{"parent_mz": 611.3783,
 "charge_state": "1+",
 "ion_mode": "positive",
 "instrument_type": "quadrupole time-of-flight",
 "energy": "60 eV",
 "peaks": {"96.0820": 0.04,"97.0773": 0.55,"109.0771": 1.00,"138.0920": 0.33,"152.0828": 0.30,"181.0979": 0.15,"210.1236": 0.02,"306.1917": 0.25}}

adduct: [2M+H]+
formula: C15H23N5O2
fragments: 306.1917 C15H24N5O2+; 181.0979 C9H13N2O2+; 152.0828 C7H10N3O+; 138.0920 C8H12NO+; 109.0771 C6H9N2+; 97.0773 C5H9N2+; 96.0820 C6H10N+
smiles: CCC(NC(=O)NCc1c(C)n[nH]c1C)c1c(C)noc1C
